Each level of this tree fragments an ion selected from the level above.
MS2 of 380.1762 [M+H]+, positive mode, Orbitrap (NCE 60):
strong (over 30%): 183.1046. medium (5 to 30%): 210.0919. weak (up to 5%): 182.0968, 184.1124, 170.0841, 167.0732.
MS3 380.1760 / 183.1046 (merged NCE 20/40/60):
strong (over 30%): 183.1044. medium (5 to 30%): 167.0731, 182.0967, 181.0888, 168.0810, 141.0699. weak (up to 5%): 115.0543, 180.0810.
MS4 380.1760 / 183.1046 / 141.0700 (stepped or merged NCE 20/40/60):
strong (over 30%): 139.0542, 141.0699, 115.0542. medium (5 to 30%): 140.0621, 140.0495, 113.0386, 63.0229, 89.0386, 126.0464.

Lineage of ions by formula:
C25H22N3O+, minus C12H9N2O gives C13H13N+, minus C2H4N gives C11H9+
formula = C25H21N3O
smiles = Cc1cc(-c2ccc(CC(=O)Nc3ccc(-c4cccnc4)cc3)cc2)ccn1
name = Wnt-C59
